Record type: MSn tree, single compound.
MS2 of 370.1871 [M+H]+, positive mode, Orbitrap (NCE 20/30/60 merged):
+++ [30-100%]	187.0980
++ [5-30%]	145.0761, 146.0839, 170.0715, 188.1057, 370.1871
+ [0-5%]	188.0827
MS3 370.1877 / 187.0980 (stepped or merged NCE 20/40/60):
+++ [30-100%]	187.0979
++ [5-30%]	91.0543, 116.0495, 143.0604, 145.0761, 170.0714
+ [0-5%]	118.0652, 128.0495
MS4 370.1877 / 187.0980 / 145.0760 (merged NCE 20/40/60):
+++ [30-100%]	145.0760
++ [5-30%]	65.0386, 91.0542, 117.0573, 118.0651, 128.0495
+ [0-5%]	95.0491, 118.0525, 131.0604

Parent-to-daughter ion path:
C19H24N5O3+, minus C9H13NO3 gives C10H11N4+, minus CH2N2 gives C9H9N2+
So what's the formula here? C19H23N5O3. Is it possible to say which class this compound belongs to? Organoheterocyclic compounds > Diazanaphthalenes > Benzodiazines. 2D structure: COc1cc(NCc2ccc3nc(N)nc(N)c3c2C)cc(OC)c1OC. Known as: trimetrexate.
